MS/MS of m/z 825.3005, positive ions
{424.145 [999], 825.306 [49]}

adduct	[2M+Na]+
neutral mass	401.1551
formula	C21H21F2N3O3
instrument	Bruker timsTOF Pro 2
collision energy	20 eV
ccs	267.0
